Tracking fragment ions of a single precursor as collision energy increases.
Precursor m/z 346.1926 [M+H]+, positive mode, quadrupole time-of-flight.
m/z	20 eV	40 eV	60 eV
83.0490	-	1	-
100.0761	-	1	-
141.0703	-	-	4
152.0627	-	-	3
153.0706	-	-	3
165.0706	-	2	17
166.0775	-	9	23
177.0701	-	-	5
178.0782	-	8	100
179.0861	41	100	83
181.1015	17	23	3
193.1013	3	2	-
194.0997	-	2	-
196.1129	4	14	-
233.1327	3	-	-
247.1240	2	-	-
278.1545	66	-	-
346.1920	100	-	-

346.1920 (C22H24N3O+) rules the low-energy spectrum, and 178.0782 (C14H10+) rules the high-energy one.
FORMULA	C22H23N3O
SMILES	O=C(NCc1ccccc1-c1ccc(Cn2ccnc2)cc1)C1CCC1
